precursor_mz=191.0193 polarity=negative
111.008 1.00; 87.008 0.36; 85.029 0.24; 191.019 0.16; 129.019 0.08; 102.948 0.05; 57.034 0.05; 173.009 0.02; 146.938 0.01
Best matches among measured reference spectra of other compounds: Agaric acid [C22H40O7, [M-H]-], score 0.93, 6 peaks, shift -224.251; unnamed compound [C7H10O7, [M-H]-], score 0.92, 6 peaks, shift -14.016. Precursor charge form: [M-H]-. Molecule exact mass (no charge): 192.0270. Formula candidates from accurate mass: C7H7ClF2N2 (0.0 ppm), C6H8O7 (-2.2 ppm), C5H3F3N4O (+3.5 ppm), C7H9FO3S (+4.9 ppm). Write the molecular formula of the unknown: C6H8O7. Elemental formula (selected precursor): C6H7O7-. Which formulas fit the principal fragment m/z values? 129.019 C5H5O4-; 111.008 C5H3O3-; 87.008 C3H3O3-; 85.029 C4H5O2-; 57.034 C3H5O-. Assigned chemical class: Carboxylic acids and derivatives / Tricarboxylic acids and derivatives. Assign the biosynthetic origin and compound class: Fatty acids / Fatty Acids and Conjugates / Hydroxy fatty acids. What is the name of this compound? citric acid. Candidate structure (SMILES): O=C(O)CC(O)(CC(=O)O)C(=O)O. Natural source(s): Caenorhabditis elegans, Aronia melanocarpa and 18 more. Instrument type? Orbitrap ID-X. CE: NCE 20.
